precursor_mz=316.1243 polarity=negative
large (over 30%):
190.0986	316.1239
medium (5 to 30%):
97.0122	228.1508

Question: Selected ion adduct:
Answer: [M-H]-
Question: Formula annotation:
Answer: C15H19N5OS
Question: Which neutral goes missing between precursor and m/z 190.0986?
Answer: C5H6N2S
Question: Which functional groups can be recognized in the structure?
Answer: amide; pyrazole
Question: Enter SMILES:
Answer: O=C(Nc1cc(C2CCCCC2)[nH]n1)c1snnc1C1CC1
Question: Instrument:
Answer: Bruker timsTOF Pro 2
Question: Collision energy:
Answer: 20 eV
Question: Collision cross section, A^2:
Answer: 183.7
